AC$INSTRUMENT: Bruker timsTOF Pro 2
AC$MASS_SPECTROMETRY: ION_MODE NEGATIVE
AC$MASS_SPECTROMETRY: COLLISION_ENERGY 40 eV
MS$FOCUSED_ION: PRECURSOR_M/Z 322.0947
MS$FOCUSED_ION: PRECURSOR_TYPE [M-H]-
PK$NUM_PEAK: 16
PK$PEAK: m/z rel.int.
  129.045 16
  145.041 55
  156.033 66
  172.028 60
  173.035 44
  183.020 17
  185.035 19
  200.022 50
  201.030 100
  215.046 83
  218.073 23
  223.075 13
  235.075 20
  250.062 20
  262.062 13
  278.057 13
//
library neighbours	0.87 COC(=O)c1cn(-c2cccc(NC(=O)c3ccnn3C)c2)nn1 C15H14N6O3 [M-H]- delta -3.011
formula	C16H13N5O3
fragments	185.035 C10H5N2O2-, 183.020 C10H3N2O2-, 173.035 C9H5N2O2-, 129.045 C8H5N2-
smiles	c1ccc(-n2cc(C(=O)OC)nn2)cc1NC(=O)c1ccccn1
name	methyl 1-[3-(pyridine-2-amido)phenyl]-1H-1,2,3-triazole-4-carboxylate
